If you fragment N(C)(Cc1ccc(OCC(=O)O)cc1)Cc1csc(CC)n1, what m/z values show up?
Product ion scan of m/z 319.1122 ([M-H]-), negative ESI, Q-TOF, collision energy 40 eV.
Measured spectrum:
strong (>30%): 105.0346 [C7H5O-] 106.0424 [C7H6O-] 107.0508 [C7H7O-] 112.0226 [C5H6NS-] 261.1068 [C14H17N2OS-]
medium (5-30%): 77.0398 [C6H5-] 100.0228 [C4H6NS-] 126.0385 [C6H8NS-] 134.0607 [C8H8NO-] 155.0654 [C7H11N2S-]
weak (<5%): 70.9960 84.9999 [C3H3NS-] 118.0294 121.0663 [C8H9O-]
